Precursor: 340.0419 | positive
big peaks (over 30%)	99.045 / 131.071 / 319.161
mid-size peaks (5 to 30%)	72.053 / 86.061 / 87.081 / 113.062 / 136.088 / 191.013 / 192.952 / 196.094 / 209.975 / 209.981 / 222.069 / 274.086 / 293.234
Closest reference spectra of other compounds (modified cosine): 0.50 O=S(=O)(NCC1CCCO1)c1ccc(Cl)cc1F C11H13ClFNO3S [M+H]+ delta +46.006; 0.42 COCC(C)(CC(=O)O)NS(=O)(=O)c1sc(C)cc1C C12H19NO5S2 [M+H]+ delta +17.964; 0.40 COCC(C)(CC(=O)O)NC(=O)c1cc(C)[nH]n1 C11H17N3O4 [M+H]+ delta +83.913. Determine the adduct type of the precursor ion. [M+H]+. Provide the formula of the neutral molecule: C12H15ClFNO5S. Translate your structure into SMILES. COC(=O)C(O)C(C)(C)NS(=O)(=O)c1cccc(Cl)c1F. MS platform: Bruker timsTOF Pro 2. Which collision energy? 20 eV. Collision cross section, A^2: 175.6.
